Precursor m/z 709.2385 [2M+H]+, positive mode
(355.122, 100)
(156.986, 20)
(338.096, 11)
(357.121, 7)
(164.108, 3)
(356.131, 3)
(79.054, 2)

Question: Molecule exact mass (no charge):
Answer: 354.1146
Question: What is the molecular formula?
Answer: C17H20ClFN2O3
Question: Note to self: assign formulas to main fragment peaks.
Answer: 355.122 C17H21ClFN2O3+, 338.096 C17H18ClFNO3+
Question: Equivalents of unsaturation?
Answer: 8
Question: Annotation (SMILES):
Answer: NC(=O)C1CCOC1C1CCN(C(=O)c2ccc(F)cc2Cl)CC1
Question: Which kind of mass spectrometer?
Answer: Bruker timsTOF Pro 2
Question: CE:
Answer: stepped 20/40/60 eV
Question: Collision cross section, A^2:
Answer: 260.4
